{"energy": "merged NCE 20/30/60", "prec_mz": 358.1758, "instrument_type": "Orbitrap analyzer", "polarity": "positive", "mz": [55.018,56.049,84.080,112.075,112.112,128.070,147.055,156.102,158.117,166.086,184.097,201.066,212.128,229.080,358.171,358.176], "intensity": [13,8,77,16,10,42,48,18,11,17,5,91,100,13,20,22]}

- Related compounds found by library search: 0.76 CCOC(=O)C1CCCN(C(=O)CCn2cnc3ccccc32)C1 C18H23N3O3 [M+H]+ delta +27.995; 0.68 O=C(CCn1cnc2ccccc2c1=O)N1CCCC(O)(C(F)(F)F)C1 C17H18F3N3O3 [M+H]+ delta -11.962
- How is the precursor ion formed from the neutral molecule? [M+H]+
- Formula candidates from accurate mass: C17H25F2N3OS (-0.3 ppm), C11H27N5O6S (+0.9 ppm), C19H23N3O4 (-0.9 ppm), C20H19N7 (-4.7 ppm), C12H28FN5O2S2 (+4.7 ppm); 27 CHNOPSFCl formulas within 5 ppm
- Elemental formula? C19H23N3O4
- Can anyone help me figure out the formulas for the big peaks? 212.128 C11H18NO3+, 201.066 C11H9N2O2+, 84.080 C5H10N+
- Any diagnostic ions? 84.080 = tetrahydropyridinium (piperidine type)
- 2D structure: CCOC(=O)C1CCCN(C(=O)CCn2cnc3ccccc3c2=O)C1
